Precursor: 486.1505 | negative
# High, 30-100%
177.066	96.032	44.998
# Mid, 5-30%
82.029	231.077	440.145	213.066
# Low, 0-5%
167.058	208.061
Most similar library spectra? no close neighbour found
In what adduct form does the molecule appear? [M+HCOO]-
Formula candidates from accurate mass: C12H29FN3O11P (-0.2 ppm), C22H23N3O7 (-3.0 ppm), C18H33ClNO5PS (+3.9 ppm), C22H29ClFNO3S (-4.0 ppm), C15H23N9O5S (-4.5 ppm); 103 CHNOPSFCl formulas within 5 ppm
Which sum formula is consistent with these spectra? C22H23N3O7
Assign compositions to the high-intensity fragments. 177.066 C9H9N2O2-; 96.032 C4H4N2O-; 82.029 C4H4NO-
In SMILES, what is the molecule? COc1cc(NC(=O)C2C3C=CC4(CN(c5cc(C)on5)C(=O)C24)O3)cc(OC)c1OC
MS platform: Orbitrap ID-X
Energy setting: NCE 20%
